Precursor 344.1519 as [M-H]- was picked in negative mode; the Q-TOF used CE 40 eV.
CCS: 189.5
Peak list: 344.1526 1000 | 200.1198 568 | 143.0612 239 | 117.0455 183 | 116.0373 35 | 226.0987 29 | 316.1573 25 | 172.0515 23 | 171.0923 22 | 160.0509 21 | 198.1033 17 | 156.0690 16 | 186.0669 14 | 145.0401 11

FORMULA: C20H19N5O
SMILES: N1(C(=O)c2ccc3cc[nH]c3n2)CCC(c2c[nH]c3ncccc23)CC1
NAME: 4-{1H-pyrrolo[2,3-b]pyridin-3-yl}-1-{1H-pyrrolo[2,3-b]pyridine-6-carbonyl}piperidine
